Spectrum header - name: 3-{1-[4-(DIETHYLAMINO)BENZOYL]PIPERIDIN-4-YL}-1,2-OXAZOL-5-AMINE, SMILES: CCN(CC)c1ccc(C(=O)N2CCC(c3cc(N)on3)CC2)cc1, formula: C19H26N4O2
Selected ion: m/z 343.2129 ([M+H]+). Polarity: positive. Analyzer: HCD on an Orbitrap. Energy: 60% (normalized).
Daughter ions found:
105.0696:0.03 "C8H9+",120.0805:0.07 "C8H10N+",133.0884:0.04 "C9H11N+",148.0754:1.00 "C9H10NO+",148.1119:0.04 "C10H14N+",149.1197:0.06 "C10H15N+",151.0863:0.03 "C8H11N2O+",176.1070:0.93 "C11H14NO+"
